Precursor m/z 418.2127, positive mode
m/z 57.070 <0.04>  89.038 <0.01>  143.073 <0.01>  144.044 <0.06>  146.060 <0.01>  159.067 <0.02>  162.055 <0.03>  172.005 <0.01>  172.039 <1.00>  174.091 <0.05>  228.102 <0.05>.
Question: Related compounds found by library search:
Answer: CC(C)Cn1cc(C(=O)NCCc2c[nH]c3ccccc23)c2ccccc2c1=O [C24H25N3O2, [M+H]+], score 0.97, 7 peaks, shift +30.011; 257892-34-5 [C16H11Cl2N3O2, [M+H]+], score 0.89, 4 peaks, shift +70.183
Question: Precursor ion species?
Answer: [M+H]+
Question: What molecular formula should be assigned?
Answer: C25H27N3O3
Question: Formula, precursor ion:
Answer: C25H28N3O3+
Question: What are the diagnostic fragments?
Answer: 57.070 = butyl cation
Question: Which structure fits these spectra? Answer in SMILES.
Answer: COc1ccc2[nH]cc(CCNC(=O)c3cn(CC(C)C)c(=O)c4ccccc34)c2c1
Question: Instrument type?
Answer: Orbitrap ID-X
Question: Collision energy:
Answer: NCE 60%
